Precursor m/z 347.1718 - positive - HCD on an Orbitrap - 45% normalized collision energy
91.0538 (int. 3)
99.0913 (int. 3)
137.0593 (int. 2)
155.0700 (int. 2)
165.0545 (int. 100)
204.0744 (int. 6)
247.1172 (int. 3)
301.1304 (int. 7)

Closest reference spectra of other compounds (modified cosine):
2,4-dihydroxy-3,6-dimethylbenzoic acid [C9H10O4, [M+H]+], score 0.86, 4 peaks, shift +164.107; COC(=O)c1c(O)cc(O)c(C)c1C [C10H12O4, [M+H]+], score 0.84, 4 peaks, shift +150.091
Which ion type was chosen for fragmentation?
[M+H]+
Uncharged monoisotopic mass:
346.1641
So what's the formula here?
C17H22N4O4
Determine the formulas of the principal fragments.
301.1304 C15H17N4O3+, 165.0545 C9H9O3+
What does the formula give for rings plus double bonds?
9
Groups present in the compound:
amide, methoxy, benzene ring, pyrimidine
What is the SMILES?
CCOc1ncc(NC(=O)c2ccc(OC)c(OC)c2)c(N(C)C)n1
